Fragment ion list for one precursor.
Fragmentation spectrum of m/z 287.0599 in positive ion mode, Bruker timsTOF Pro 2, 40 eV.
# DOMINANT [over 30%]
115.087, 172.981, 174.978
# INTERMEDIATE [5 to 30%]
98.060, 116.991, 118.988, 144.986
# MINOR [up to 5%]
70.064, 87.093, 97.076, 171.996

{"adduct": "[M+H]+", "formula": "C12H12ClFN2O3", "smiles": "CN1CCC(NC(=O)c2cc(F)cc(Cl)c2O)C1=O"}
